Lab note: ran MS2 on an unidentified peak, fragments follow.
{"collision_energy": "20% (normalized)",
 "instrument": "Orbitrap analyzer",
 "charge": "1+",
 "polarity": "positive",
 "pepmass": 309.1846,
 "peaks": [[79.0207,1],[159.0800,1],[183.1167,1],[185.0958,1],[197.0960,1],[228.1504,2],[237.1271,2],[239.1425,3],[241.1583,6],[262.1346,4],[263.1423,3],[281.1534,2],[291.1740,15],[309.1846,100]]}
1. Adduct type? [M+H]+
2. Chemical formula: C21H24O2
3. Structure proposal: C#CC1(O)CCC2C3CCC4=CC(=O)CCC4=C3C=CC21CC
4. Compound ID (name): Gestrinone
